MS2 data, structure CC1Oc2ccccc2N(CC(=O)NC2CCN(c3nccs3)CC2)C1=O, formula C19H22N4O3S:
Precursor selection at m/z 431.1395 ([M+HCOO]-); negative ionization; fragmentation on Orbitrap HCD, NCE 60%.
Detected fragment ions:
Mass         Rel. Int.    ion
======================================
44.998       1.000
118.030      0.102        C7H4NO-
120.046      0.489        C7H6NO-
130.066      0.265        C9H8N-
146.025      0.090        C8H4NO2-
148.077      0.064        C9H10NO-
162.056      0.220        C9H8NO2-
